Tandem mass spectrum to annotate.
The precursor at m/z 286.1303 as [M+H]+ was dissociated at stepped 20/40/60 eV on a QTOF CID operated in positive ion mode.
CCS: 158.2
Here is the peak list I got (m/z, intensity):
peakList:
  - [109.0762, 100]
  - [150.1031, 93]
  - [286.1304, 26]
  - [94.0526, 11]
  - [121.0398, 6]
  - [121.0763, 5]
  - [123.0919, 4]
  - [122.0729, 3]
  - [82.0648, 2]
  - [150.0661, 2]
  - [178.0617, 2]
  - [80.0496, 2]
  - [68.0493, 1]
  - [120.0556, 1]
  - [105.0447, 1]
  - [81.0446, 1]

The [M+H]+ assignment implies a neutral mass of 286.1303 - 1.0073 = 285.1230 Da.
Considering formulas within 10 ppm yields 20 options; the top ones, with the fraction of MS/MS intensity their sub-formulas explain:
C14H15N5O2 +1.6 ppm, 99%
C11H16FN5O3 -2.4 ppm, 99%
C12H20N3O3P -4.2 ppm, 99%
C13H20ClN3O2 -4.8 ppm, 99%
Parsimony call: C14H15N5O2 (+1.6 ppm, RDBE 10) beats C11H16FN5O3, which covers the fragments equally but needs more heteroatom kinds.
Annotated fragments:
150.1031 C8H12N3+, loss of C6H4N2O2
123.0919 C7H11N2+, loss of C7H5N3O2
121.0763 C7H9N2+, loss of C7H7N3O2
121.0398 C6H5N2O+, loss of C8H11N3O
109.0762 C6H9N2+, loss of C8H7N3O2
94.0526 C5H6N2+, loss of C9H10N3O2
The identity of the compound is Cn1cnc2c1CCN(Cc1nc(-c3ccoc3)no1)C2, formula C14H15N5O2.
